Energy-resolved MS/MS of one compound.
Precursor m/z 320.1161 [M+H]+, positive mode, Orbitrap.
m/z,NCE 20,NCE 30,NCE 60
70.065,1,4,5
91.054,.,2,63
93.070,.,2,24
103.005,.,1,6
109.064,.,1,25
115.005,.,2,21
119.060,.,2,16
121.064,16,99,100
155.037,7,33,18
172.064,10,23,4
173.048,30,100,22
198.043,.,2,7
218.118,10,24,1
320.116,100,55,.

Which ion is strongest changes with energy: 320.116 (C16H19ClN3O2+) at the low end, 121.064 (C8H9O+) at the high end.
Fragments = 218.118 C13H16NO2+; 172.064 C7H11ClN3+; 155.037 C7H8ClN2+; 121.064 C8H9O+; 119.060 C7H7N2+; 115.005 C4H4ClN2+; 109.064 C7H9O+; 93.070 C7H9+
Formula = C16H18ClN3O2
Smiles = COc1ccccc1CC(=O)N1CC(Cn2cc(Cl)cn2)C1
Name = 1-{3-[(4-chloro-1H-pyrazol-1-yl)methyl]azetidin-1-yl}-2-(2-methoxyphenyl)ethan-1-one
